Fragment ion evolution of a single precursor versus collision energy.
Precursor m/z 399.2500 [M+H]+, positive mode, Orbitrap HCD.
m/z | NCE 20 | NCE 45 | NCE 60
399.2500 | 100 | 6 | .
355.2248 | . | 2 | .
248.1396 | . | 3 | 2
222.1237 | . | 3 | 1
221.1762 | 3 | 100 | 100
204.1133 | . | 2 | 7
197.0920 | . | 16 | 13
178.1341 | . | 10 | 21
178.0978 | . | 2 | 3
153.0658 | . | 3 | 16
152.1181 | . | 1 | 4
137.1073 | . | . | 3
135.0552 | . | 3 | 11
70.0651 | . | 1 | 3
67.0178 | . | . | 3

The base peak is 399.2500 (C21H31N6O2+) when the collision energy is low and 221.1762 (C12H21N4+) when it is high.
Fragment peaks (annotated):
221.1762 C12H21N4+, 178.1341 C10H16N3+, 153.0658 C7H9N2O2+, 135.0552 C7H7N2O+
Provide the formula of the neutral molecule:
C21H30N6O2
Write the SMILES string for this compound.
c1c(C)nc(C(C)C)nc1N1CCN(C(=O)c2n[nH]c3c2CC(C)OC3C)CC1
